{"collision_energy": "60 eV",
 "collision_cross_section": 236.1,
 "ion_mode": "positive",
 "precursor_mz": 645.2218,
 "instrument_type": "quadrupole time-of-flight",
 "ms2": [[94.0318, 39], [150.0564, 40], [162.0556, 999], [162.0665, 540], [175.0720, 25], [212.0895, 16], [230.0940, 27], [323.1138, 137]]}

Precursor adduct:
[2M+H]+
Neutral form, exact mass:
322.1066
State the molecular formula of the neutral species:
C17H14N4O3
What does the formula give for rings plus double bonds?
13
Identify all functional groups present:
benzene ring, furan
Tentative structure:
Cc1oc(-c2ccco2)nc1COc1cccc(-n2cncn2)c1
